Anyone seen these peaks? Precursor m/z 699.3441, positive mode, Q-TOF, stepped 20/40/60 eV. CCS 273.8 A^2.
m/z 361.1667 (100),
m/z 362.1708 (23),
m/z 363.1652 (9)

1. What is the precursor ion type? [2M+Na]+
2. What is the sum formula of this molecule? C16H26N4O2S
3. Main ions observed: 361.1667 C16H26N4NaO2S+
4. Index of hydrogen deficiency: 6
